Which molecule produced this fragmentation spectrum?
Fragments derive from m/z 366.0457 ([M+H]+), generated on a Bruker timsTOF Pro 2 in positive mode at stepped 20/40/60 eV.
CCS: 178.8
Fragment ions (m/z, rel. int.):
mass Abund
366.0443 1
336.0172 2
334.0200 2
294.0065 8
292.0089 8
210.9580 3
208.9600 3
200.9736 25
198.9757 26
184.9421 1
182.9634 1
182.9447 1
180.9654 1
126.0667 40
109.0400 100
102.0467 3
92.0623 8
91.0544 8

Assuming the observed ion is [M+H]+, M is 366.0457 - 1.0073 = 365.0384 Da.
Elemental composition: C15H16BrN3O3, +2.5 ppm, RDBE 9.
Annotated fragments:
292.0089 C12H11BrN3O+, loss of C3H6O2
208.9600 C9H6BrO+, loss of C6H11N3O2
198.9757 C8H8BrO+, loss of C7H9N3O2
126.0667 C5H8N3O+, loss of C10H9BrO2
109.0400 C5H5N2O+, loss of C10H12BrNO2
91.0544 C7H7+, loss of C8H10BrN3O3; benzyl/tropylium
Substructures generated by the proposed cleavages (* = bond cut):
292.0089 *C(NC(=O)c1cc(C)n[nH]1)c1cccc(Br)c1
208.9600 *C(=O)CC(*)c1cccc(Br)c1
126.0667 *NC(=O)c1cc(C)n[nH]1
109.0400 *C(=O)c1cc(C)n[nH]1
In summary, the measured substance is COC(=O)CC(NC(=O)c1cc(C)n[nH]1)c1cccc(Br)c1, of composition C15H16BrN3O3.
